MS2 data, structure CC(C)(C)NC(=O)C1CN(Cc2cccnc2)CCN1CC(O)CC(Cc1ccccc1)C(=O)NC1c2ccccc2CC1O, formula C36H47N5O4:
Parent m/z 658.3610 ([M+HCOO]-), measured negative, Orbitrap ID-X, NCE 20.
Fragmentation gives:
463.2695 = 17 C27H35N4O3-; 594.3414 = 4; 612.3536 = 100 C36H46N5O4-
